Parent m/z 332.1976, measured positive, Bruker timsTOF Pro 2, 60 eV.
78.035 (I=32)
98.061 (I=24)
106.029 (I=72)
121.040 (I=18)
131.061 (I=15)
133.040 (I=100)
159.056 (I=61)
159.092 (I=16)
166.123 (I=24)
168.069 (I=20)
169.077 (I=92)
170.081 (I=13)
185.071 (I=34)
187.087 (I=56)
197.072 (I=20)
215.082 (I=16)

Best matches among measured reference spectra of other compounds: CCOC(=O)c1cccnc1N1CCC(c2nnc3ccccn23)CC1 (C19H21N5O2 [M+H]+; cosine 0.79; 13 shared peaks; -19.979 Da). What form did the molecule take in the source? [M+H]+. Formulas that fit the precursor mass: C15H26FN3O4 (-1.2 ppm), C18H25N3O3 (+2.2 ppm), C14H29F3NO2P (+4.6 ppm), C12H27F2N3O5 (-4.7 ppm); 24 CHNOPSFCl formulas within 10 ppm. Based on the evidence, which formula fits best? C18H25N3O3. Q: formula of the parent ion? C18H26N3O3+. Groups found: ester, amide, pyridine, piperidine, pyrrolidine. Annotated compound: ethyl 2-[4-(pyrrolidine-1-carbonyl)piperidin-1-yl]pyridine-3-carboxylate. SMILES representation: CCOC(=O)c1cccnc1N1CCC(C(=O)N2CCCC2)CC1.
